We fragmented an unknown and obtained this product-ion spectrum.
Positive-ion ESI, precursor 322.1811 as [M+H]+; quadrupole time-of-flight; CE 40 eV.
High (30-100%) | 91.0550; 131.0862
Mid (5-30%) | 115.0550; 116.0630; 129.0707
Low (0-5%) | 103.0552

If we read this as [M+H]+, the neutral should be 322.1811 - 1.0073 = 321.1738 Da.
With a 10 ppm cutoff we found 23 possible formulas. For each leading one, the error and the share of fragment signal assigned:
C14H23N7S +0.8 ppm, 100%
C21H23NO2 +2.9 ppm, 100%
C16H24ClN5 +5.6 ppm, 100%
Product-ion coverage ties C21H23NO2 with C14H23N7S; formula assigned as C21H23NO2 (+2.9 ppm, RDBE 11).
Proposed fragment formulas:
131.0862 C10H11+, loss of C11H13NO2
129.0707 C10H9+, loss of C11H15NO2
116.0630 C9H8+, loss of C12H16NO2
115.0550 C9H7+, loss of C12H17NO2
91.0550 C7H7+, loss of C14H17NO2; benzyl/tropylium
Structure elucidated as O=C(NC1CC(c2ccccc2)C1)C1(O)CCc2ccccc2C1; its formula is C21H23NO2.
